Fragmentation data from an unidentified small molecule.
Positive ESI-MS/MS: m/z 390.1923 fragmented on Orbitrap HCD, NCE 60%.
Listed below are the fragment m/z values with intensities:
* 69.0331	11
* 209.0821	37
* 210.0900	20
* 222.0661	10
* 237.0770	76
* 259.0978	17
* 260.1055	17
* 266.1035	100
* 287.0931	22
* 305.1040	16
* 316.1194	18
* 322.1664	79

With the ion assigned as [M+H]+, the free molecule has mass 390.1923 - 1.0073 = 389.1850.
How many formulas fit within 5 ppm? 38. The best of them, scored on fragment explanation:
C18H28FNO7 +0.1 ppm, 98%
C22H23N5O2 -0.4 ppm, 100%
C15H28F4N3O2P -1.3 ppm, 94%
C19H32FNO2S2 -2.1 ppm, 98%
Tied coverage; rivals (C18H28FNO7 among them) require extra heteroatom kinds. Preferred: C22H23N5O2, -0.4 ppm, RDBE 14.
Going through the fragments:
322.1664 C18H20N5O+, loss of C4H4O
316.1194 C18H14N5O+, loss of C4H10O
287.0931 C17H11N4O+, loss of C5H13NO
266.1035 C14H12N5O+, loss of C8H12O
237.0770 C13H9N4O+, loss of C9H15NO
210.0900 C12H10N4+, loss of C10H14NO2
209.0821 C12H9N4+, loss of C10H15NO2
Assign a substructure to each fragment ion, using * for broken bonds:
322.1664 *Nc1nc2cccc(-c3ccc(C(=O)N4CC(C)(C)C4)cc3)n2n1
210.0900 *Nc1nc2cccc(-c3ccc(*)cc3)n2n1
209.0821 *Nc1nc2cccc(-c3ccc(*)cc3)n2n1
Here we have Solcitinib, C22H23N5O2, whose SMILES is CC1(C)CN(C(=O)c2ccc(-c3cccc4nc(NC(=O)C5CC5)nn34)cc2)C1.
